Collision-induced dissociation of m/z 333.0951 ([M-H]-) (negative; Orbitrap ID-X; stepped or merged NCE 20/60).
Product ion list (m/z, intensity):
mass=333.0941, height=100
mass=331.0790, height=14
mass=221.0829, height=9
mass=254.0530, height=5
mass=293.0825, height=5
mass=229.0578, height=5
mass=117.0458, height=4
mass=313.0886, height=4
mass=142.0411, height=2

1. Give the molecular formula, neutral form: C19H12F2N4
2. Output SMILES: Fc1ccc(Nc2nc(-c3ccncc3)nc3ccccc23)cc1F
